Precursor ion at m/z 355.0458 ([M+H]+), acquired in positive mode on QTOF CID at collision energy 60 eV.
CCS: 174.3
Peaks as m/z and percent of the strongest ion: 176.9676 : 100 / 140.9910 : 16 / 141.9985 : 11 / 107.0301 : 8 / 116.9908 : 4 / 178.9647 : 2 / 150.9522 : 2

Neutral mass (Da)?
354.0372
Formula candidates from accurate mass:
C20H7FN4S (+2.8 ppm), C13H17Cl2FN2O2S (+3.8 ppm), C9H12F6N4S2 (-6.3 ppm), C15H10N6OS2 (+7.8 ppm); 150 CHNOPSFCl formulas within 10 ppm
What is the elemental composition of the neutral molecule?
C13H17Cl2FN2O2S
Write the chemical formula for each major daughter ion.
176.9676 C7H4Cl2F+, 141.9985 C7H4ClF+, 107.0301 C7H4F+
List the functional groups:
tertiary amine; sulfonamide; benzene ring; piperazine; aryl fluoride; aryl chloride
Structure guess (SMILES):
CCS(=O)(=O)N1CCN(Cc2ccc(F)c(Cl)c2Cl)CC1
